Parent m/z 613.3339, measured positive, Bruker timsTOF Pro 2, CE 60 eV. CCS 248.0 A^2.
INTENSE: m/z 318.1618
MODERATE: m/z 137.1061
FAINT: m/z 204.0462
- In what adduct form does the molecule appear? [2M+Na]+
- From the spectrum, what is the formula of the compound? C15H25N3OS
- Suggested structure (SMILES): CN(C)C1CCN(C(=O)NCC(C)(C)c2cccs2)C1
- Structure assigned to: 3-(dimethylamino)-N-[2-methyl-2-(thiophen-2-yl)propyl]pyrrolidine-1-carboxamide
